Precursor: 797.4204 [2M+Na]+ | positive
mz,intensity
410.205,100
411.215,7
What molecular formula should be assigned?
C21H29N3O4
Instrument:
Bruker timsTOF Pro 2
Collision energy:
20/40/60 eV combined
CCS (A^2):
284.1
